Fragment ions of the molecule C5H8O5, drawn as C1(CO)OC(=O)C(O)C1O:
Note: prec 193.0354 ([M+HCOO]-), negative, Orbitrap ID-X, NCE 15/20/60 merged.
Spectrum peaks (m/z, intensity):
147.0294;65 <C5H7O5->
129.0189;26 <C5H5O4->
111.0084;5 <C5H3O3->
99.0083;10 <C4H3O3->
59.0134;10 <C2H3O2->
57.0341;7 <C3H5O->
44.9977;100 <CHO2->
